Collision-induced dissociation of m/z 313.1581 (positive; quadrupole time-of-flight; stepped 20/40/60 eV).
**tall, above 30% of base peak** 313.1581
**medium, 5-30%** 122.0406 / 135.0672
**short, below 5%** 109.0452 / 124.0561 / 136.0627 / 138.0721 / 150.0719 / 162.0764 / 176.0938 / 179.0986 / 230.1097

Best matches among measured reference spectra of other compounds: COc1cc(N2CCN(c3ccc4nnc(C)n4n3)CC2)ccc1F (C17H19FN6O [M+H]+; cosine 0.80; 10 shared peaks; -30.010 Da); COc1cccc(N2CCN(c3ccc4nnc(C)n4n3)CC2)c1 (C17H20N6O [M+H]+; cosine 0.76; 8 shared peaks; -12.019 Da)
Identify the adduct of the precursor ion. [M+H]+
Composition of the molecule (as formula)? C16H17FN6
To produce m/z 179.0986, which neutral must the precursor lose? C6H6N4
Identify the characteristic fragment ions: 109.0452 = fluorobenzyl
Predicted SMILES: Cc1nnc2ccc(N3CCN(c4ccccc4F)CC3)nn12
